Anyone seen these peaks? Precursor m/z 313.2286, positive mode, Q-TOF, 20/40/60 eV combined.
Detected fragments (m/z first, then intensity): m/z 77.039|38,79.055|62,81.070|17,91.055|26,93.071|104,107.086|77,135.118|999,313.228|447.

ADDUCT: [M+H]+
FORMULA: C20H28N2O
SMILES: Cc1ccc(CNC(=O)CNC23CC4CC(CC(C4)C2)C3)cc1
